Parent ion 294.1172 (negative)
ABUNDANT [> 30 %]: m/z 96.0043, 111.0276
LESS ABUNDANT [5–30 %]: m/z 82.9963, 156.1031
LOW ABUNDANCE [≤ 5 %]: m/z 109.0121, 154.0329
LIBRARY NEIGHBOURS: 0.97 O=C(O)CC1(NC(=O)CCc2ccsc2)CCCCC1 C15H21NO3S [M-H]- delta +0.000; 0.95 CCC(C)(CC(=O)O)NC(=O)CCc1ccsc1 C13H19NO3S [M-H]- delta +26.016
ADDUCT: [M-H]-
CANDIDATE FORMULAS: C15H21NO3S (+0.9 ppm), C15H19ClFN3 (-2.3 ppm), C10H22ClN5OS (+3.8 ppm), C9H22N5O2PS (+4.4 ppm), C11H23ClN3O2P (+9.6 ppm); 23 CHNOPSFCl formulas within 10 ppm
FORMULA: C15H21NO3S
FRAGMENTS: 111.0276 C6H7S-; 96.0043 C5H4S-; 82.9963 C4H3S-
SMILES: O=C(CCc1ccsc1)NC1CCCCCC1C(=O)O
NAME: 2-[3-(thiophen-3-yl)propanamido]cycloheptane-1-carboxylic acid
INSTRUMENT: Bruker timsTOF Pro 2
COLLISION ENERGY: 60 eV
CCS: 173.6
